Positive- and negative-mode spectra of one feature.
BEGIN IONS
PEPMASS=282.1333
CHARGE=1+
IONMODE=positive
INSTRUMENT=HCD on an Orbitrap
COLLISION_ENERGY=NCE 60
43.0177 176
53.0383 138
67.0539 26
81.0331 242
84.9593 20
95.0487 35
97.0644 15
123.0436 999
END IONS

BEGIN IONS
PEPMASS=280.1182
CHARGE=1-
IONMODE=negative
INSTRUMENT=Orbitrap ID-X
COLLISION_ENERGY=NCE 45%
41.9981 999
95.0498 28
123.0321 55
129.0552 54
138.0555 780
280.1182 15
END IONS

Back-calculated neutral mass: 281.1260 from 282.1333 as [M+H]+, 281.1255 from 280.1182 as [M-H]-.
FORMULA: C14H19NO5
FRAGMENTS: from the [M+H]+ precursor, 123.0436 C7H7O2+; 95.0487 C6H7O+; 81.0331 C5H5O+; 53.0383 C4H5+; 43.0177 C2H3O+
SMILES: Cc1cc(C(=O)NCC2(C(=O)O)CCOCC2)c(C)o1
